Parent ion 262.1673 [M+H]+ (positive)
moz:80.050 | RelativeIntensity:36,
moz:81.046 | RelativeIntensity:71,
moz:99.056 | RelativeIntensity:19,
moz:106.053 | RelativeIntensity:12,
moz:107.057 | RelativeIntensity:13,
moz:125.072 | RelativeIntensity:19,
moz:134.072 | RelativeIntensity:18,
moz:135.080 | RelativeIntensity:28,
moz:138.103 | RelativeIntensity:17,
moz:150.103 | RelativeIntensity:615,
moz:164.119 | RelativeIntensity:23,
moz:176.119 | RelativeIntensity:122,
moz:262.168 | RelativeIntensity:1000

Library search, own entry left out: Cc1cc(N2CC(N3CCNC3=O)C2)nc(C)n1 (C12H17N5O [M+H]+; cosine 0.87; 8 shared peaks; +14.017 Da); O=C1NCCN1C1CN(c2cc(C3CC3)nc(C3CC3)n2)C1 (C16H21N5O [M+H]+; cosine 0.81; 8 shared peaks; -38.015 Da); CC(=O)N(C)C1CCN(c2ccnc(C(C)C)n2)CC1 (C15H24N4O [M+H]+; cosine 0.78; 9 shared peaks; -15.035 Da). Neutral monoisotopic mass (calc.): 261.1590. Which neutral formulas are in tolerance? C12H24ClN3O (-2.9 ppm), C13H19N5O (+4.1 ppm), C10H23N5OS (-8.8 ppm), C8H19F4N5 (+9.1 ppm); 8 CHNOPSFCl formulas within 10 ppm. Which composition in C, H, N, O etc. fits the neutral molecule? C13H19N5O. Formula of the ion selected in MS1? C13H20N5O+. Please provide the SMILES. CC(C)c1nccc(N2CC(N3CCNC3=O)C2)n1. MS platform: Bruker timsTOF Pro 2. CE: stepped 20/40/60 eV.
